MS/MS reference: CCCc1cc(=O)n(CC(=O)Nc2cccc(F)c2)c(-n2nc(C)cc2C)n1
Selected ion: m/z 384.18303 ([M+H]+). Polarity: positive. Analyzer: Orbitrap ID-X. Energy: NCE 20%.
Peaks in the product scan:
233.07193,155
233.13956,162 "C12H17N4O+"
245.13942,139 "C13H17N4O+"
273.13458,556 "C14H17N4O2+"
384.18261,1000 "C20H23FN5O2+"
